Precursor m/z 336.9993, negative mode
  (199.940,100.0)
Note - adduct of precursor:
[M-H]-
Exact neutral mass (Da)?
338.0063
Write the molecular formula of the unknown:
C13H11ClN4OS2
Major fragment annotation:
199.940 C7H3ClNS2-
Annotated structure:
O=C(NCCn1cccn1)c1cnc(-c2ccc(Cl)s2)s1
Instrument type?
Bruker timsTOF Pro 2
Energy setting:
20 eV
Collision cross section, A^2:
178.6
